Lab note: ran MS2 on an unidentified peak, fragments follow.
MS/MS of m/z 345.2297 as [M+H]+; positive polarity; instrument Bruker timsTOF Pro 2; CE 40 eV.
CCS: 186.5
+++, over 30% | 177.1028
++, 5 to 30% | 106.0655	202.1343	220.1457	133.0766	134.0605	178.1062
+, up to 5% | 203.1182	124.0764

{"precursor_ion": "C19H29N4O2+", "formula": "C19H28N4O2", "rdbe": "8", "smiles": "CCc1ccnc(C(=O)N2CCN(C(=O)NC3CCCCC3)CC2)c1"}
